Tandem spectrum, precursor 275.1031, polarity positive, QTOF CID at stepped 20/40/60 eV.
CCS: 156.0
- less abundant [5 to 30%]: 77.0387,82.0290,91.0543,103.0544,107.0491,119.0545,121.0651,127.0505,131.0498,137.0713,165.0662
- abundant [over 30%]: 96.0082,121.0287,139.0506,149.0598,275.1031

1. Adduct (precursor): [M+H]+
2. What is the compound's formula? C14H14N2O4
3. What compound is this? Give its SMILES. CN(CC1COc2ccccc2O1)C(=O)c1ccon1
